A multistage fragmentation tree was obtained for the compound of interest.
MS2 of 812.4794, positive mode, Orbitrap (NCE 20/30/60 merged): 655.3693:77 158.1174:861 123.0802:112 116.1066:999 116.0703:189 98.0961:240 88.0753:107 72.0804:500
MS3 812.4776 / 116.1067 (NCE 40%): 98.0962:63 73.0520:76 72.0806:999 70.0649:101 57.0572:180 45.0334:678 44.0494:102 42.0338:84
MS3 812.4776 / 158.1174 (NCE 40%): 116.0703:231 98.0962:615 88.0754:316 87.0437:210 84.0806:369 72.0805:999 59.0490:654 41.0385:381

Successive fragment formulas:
C43H66N5O10+, minus C37H52N4O9 gives C6H14NO+
C43H66N5O10+, minus C35H50N4O8 gives C8H16NO2+
- Which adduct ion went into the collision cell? [M+H]+
- Based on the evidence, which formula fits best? C43H65N5O10
- So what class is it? Carbohydrates and carbohydrate conjugates
- Proposed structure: C1(C)C(=O)C(C)C(=O)OC(CC)C2(C)OC(=O)N(CCCCn3cnc(-c4cccnc4)c3)C2C(C)C(=O)C(C)CC(C)(OC)C1OC1OC(C)CC(N(C)C)C1O
- Exam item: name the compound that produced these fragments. Telithromycin
